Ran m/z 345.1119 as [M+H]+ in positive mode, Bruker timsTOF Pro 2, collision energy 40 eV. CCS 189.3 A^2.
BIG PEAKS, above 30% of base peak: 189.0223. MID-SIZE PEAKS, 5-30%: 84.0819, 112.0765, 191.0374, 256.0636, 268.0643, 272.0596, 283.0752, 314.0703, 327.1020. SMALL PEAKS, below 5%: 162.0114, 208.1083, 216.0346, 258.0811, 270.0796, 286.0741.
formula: C17H17ClN4O2
smiles: CN1CC(NC(=O)c2ccnc(-c3ccc(Cl)cc3)n2)CCC1=O
